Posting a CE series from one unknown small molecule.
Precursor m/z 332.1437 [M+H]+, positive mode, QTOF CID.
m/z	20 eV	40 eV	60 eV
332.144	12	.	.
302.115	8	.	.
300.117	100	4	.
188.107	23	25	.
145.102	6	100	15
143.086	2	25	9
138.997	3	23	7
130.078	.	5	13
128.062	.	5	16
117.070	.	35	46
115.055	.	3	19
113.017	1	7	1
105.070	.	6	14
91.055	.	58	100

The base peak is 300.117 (C16H18N3OS+) when the collision energy is low and 91.055 (C7H7+) when it is high.
fragments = 300.117 C16H18N3OS+; 188.107 C12H14NO+; 145.102 C11H13+; 143.086 C11H11+; 138.997 C5H3N2OS+; 130.078 C10H10+; 128.062 C10H8+; 117.070 C9H9+
formula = C17H21N3O2S
smiles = C1CC(Cc2ccccc2)CN1C(=O)Nc1nc(COC)cs1
